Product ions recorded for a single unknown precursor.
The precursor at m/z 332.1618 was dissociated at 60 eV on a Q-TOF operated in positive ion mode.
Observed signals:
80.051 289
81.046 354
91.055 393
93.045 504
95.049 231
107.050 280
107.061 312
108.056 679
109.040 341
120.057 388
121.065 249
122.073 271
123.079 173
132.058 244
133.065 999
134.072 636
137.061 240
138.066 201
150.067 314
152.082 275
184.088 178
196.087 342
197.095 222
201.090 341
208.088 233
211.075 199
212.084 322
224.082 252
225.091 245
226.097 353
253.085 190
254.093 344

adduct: [M+H]+
formula: C17H21N3O4
smiles: COc1ccc(C2CN(c3nccc(CO)n3)CCO2)cc1OC
